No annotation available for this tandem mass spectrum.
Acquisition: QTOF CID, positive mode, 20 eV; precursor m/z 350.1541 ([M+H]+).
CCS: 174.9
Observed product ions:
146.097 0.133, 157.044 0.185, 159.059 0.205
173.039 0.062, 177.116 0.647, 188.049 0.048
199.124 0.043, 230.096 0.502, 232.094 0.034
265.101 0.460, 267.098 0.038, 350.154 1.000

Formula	C17H23N3O3S
Groups	sulfonamide; benzene ring; morpholine; imidazole
Smiles	CC1COC(c2ccccc2)CN1S(=O)(=O)c1cn(C(C)C)cn1
